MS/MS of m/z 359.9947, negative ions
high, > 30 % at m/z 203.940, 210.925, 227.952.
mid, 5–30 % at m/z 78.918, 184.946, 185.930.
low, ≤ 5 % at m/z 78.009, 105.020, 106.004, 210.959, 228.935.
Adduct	[M-H]-
Formula	C10H12BrN5O5
Class	Nucleosides, nucleotides, and analogues / Purine nucleosides
Name	8-Bromoguanosine
Smiles	Nc1nc(=O)c2nc(Br)n(C3OC(CO)C(O)C3O)c2[nH]1
Instrument	Orbitrap ID-X
Collision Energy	NCE 60%
